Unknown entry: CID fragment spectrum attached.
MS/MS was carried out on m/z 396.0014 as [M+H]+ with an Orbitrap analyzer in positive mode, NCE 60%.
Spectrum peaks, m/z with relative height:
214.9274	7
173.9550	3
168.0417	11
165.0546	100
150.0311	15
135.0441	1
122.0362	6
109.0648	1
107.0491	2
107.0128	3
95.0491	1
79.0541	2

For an [M+H]+ ion, the uncharged species has mass 396.0014 - 1.0073 = 394.9941 Da.
The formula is C15H14BrN3O3S (+0.5 ppm, RDBE 10).
Fragments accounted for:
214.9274 C6H4BrN2S+, loss of C9H11NO3
165.0546 C9H9O3+, loss of C6H6BrN3S
150.0311 C8H6O3+, loss of C7H9BrN3S
122.0362 C7H6O2+, loss of C8H9BrN3OS
Q: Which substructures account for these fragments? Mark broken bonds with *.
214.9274 *C(=S)Nc1ccc(Br)cn1
165.0546 *C(=O)c1c(OC)cccc1OC
Identified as COc1cccc(OC)c1C(=O)NC(=S)Nc1ccc(Br)cn1 (molecular formula C15H14BrN3O3S).
